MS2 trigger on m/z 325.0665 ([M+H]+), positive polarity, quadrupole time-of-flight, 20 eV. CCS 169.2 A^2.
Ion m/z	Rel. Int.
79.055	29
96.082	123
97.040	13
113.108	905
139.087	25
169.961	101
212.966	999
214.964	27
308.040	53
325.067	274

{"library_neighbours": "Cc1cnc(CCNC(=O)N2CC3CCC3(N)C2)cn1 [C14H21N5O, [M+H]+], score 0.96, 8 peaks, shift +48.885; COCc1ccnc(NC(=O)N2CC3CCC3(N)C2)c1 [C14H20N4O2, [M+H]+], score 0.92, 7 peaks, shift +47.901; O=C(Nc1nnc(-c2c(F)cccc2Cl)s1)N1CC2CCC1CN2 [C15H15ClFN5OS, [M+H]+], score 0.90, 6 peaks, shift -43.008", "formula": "C13H17BrN4O", "smiles": "NC12CCC1CN(C(=O)NCc1ccc(Br)cn1)C2"}
